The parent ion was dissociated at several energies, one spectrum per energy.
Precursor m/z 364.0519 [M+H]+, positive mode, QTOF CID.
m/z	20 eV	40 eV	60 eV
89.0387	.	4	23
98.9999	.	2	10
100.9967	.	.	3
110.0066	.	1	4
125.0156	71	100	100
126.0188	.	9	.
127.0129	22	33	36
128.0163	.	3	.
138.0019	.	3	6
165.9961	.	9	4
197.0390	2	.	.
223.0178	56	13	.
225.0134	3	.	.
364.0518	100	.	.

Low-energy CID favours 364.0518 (C16H15ClN3O3S+), whereas high-energy CID favours 125.0156 (C7H6Cl+).
Assigned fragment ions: 223.0178 C9H7N2O3S+, 125.0156 C7H6Cl+, 89.0387 C7H5+
State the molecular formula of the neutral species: C16H14ClN3O3S
Give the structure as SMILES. Cn1c(=O)c2cc(C(=O)NCc3ccccc3Cl)sc2n(C)c1=O
